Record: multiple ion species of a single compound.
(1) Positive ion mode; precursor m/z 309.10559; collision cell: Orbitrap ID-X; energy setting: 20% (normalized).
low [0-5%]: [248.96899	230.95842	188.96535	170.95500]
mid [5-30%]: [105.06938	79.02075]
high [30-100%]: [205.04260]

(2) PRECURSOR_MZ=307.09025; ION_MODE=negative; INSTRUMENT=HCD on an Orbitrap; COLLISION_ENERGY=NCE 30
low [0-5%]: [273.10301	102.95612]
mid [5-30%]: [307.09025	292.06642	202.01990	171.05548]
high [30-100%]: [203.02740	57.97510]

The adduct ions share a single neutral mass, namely 308.0983 from 309.10559 as [M+H]+; 308.0975 from 307.09025 as [M-H]-.
Formula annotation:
C18H16N2OS
Major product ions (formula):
from the [M+H]+ precursor, 205.04260 C10H9N2OS+; 105.06938 C8H9+
Resolved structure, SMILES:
CC(Sc1nc(=O)cc(-c2ccccc2)[nH]1)c1ccccc1
